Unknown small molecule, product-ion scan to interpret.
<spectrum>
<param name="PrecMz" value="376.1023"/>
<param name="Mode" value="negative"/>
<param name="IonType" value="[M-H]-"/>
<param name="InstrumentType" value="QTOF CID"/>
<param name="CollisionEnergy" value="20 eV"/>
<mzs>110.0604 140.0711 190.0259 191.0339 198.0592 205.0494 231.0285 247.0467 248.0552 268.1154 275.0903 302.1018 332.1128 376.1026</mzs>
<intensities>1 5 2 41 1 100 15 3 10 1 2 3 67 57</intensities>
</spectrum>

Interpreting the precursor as [M-H]- gives M = 376.1023 + 1.0073, i.e. 377.1096 Da.
117 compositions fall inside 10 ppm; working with C19H20FNO4S (-0.3 ppm; RDBE 10).
The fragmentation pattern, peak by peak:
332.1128 C18H19FNO2S-, loss of carbon dioxide (CO2)
302.1018 C17H17FNOS-, loss of C2H2O3
248.0552 C13H11FNOS-, loss of C6H8O3
231.0285 C13H8FOS-, loss of C6H11NO3
191.0339 C11H8FS-, loss of C8H11NO4
140.0711 C7H10NO2-, loss of C12H9FO2S
Candidate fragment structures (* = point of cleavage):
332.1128 *CN(C(=O)c1cc(C)c(-c2ccc(F)cc2)s1)C1CCOCC1
248.0552 *CN(*)C(=O)c1cc(C)c(-c2ccc(F)cc2)s1
191.0339 *c1cc(C)c(-c2ccc(F)cc2)s1
Candidate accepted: Cc1cc(C(=O)N(CC(=O)O)C2CCOCC2)sc1-c1ccc(F)cc1, C19H20FNO4S.
